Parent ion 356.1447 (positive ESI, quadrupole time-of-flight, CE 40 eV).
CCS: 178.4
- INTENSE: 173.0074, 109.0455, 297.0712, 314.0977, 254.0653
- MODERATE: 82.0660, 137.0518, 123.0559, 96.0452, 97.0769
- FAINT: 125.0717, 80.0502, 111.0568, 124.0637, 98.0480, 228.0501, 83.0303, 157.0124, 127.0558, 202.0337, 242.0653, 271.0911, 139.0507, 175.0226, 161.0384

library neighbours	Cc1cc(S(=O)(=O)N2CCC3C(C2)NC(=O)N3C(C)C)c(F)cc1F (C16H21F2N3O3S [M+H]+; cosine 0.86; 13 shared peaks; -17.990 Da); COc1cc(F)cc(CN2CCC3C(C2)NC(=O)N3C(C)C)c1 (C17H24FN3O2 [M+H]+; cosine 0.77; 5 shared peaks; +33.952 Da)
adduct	[M+H]+
candidate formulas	C10H22ClN7O5 (+0.9 ppm), C16H22FN3O3S (+2.3 ppm), C13H27Cl2N5S (+2.8 ppm), C15H30ClNO2S2 (-9.1 ppm), C15H21F4NO4 (-9.1 ppm); 72 CHNOPSFCl formulas within 10 ppm
formula	C16H22FN3O3S
fragments	314.0977 C13H17FN3O3S+, 297.0712 C13H14FN2O3S+, 254.0653 C12H13FNO2S+, 173.0074 C7H6FO2S+, 109.0455 C7H6F+, 97.0769 C5H9N2+, 82.0660 C5H8N+
smiles	C1CN(S(=O)(=O)c2ccc(C)c(F)c2)CC2NC(=O)N(C(C)C)C12
